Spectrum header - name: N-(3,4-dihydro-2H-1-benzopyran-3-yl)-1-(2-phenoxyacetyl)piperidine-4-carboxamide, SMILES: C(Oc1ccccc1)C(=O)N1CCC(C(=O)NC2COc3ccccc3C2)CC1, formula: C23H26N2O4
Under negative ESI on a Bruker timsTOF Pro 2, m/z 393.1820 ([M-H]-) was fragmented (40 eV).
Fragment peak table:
strong (>30%): 150.0556 127.0886 93.0351 92.0513
medium (5-30%): 287.1397 261.1213 153.1041 148.0751 119.0500 110.0618
weak (<5%): 259.1434 244.0978 133.0280 107.0507
Collision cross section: 204.9
